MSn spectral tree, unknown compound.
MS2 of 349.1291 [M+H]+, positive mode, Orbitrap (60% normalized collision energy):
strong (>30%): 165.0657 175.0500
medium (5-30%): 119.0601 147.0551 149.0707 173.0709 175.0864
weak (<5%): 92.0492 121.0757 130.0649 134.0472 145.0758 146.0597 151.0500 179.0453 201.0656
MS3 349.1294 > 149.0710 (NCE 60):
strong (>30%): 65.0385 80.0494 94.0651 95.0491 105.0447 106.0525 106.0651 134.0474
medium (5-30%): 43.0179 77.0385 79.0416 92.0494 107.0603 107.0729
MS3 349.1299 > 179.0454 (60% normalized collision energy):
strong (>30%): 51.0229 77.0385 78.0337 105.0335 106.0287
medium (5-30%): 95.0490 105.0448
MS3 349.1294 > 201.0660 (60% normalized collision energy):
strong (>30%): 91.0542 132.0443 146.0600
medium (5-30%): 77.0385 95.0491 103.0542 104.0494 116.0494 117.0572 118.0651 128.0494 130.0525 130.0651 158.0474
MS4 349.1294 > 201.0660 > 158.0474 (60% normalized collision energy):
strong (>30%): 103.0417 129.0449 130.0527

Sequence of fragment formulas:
C19H17N4O3+ -(C11H8N2O2)-> C8H9N2O+
C19H17N4O3+ -(C8H8N2O)-> C11H9N2O2+ -(C2H3O)-> C9H6N2O+
Formula	C19H16N4O3
Smiles	Cc1ccc(NC(=O)c2ccc3[nH]c(=O)n(C)c3c2)cc1-c1ncco1
